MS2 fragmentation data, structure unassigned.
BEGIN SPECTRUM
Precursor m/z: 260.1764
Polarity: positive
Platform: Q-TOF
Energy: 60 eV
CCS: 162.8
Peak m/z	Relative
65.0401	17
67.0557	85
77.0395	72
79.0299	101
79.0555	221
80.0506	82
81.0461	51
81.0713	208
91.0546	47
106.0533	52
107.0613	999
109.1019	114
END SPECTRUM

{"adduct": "[M+H]+", "formula": "C15H21N3O", "smiles": "CC(NC(=O)C1CCC2(CC1)CC2)c1cnccn1", "name": "N-[(1S)-1-(pyrazin-2-yl)ethyl]spiro[2.5]octane-6-carboxamide"}
